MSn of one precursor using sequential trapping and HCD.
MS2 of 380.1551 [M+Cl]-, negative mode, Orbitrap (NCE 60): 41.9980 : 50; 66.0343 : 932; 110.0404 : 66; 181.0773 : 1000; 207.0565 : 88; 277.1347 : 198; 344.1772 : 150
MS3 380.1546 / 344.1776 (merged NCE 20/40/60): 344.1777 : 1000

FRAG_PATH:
C19H24ClFN3O2-, minus ClH gives C19H23FN3O2-
- Formula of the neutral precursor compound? C19H24FN3O2
- Structure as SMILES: CC(C)CC(C(=O)Nc1ccc(F)c(C(=O)N(C)C)c1)n1cccc1
